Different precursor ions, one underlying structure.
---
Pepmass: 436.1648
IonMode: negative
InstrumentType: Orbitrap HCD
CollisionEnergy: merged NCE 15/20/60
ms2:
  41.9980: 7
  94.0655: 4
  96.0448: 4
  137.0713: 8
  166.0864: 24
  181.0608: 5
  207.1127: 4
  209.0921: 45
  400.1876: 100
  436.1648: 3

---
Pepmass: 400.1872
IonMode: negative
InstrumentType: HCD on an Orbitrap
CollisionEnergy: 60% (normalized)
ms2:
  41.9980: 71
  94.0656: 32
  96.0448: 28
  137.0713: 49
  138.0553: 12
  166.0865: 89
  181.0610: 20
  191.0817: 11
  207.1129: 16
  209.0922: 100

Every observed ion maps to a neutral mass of 401.1954 from 436.1648 as [M+Cl]-; 401.1945 from 400.1872 as [M-H]-.
1. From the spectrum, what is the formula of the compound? C21H27N3O5
2. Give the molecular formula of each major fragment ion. from the [M-H]- precursor, 209.0922 C10H13N2O3-, 166.0865 C9H12NO2-, 137.0713 C7H9N2O-, 94.0656 C6H8N-, 41.9980 CNO-
3. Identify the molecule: ETHYL 5-(3-{[(FURAN-2-YL)METHYL]CARBAMOYL}PIPERIDINE-1-CARBONYL)-2,4-DIMETHYL-1H-PYRROLE-3-CARBOXYLATE
4. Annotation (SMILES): C(=O)(NCc1ccco1)C1CCCN(C(=O)c2[nH]c(C)c(C(=O)OCC)c2C)C1
